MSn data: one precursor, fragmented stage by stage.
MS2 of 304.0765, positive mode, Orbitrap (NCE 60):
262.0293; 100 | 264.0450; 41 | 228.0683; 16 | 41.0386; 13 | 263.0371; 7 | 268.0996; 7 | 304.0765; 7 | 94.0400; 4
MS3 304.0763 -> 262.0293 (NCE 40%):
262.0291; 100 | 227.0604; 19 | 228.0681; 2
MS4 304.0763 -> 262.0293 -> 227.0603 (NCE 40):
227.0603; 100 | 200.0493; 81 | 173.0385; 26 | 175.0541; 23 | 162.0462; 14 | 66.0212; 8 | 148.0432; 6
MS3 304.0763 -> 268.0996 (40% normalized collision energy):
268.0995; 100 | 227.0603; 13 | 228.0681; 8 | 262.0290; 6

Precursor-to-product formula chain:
C14H12ClFN5+ -(C3H6)-> C11H6ClFN5+ -(Cl)-> C11H6FN5+
C14H12ClFN5+ -(ClH)-> C14H11FN5+
{"adduct": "[M+H]+", "formula": "C14H11ClFN5", "smiles": "Fc1ccc(Nc2ncnc3c2ncn3C2CC2)cc1Cl"}
